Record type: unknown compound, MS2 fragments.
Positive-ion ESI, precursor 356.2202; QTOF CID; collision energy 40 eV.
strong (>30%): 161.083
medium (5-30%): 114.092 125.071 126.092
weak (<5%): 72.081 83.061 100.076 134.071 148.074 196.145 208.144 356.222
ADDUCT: [M+H]+
FORMULA: C18H25N7O
SMILES: CCN1CCOC(CNc2ccnc3c2cnn3C)C1c1ccnn1C
